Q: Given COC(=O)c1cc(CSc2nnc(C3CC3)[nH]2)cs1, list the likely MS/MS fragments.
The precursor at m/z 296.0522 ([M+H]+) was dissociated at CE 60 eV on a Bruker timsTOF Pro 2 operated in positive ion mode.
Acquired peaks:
68.9798|6
77.0029|19
84.0034|10 = C4H4S+
94.9957|64 = C5H3S+
96.0033|45 = C5H4S+
97.0112|17 = C5H5S+
99.0266|4 = C5H7S+
111.9985|10
122.9905|100 = C6H3OS+
125.0056|10 = C6H5OS+
127.0219|12 = C6H7OS+
155.0168|87 = C7H7O2S+
